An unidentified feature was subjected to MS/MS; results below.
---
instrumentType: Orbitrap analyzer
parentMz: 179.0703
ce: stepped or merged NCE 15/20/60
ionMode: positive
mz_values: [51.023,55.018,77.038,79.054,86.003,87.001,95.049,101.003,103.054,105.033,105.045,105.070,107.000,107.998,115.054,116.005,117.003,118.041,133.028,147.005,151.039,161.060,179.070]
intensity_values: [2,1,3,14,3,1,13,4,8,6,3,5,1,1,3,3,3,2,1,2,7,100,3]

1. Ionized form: [M+H]+
2. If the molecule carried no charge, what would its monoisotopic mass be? 178.0630
3. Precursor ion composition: C10H11O3+
4. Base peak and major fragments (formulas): 161.060 C10H9O2+; 151.039 C8H7O3+; 105.070 C8H9+; 105.033 C7H5O+; 103.054 C8H7+; 95.049 C6H7O+; 79.054 C6H7+; 77.038 C6H5+
5. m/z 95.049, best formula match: C6H7O+
6. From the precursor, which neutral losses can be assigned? H2O (water) to 161.060; C2H4 (ethylene) to 151.039; C3H6O2 (C3H6O2 (methyl acetate or propionic acid)) to 105.033
7. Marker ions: 105.033 = benzoyl, 77.038 = phenyl
8. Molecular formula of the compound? C10H10O3
9. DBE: 6
10. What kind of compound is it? Organoheterocyclic compounds > Coumarans
11. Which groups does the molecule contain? carboxylic acid; benzene ring
12. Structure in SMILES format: O=C(O)c1cccc2c1OC(C)C2
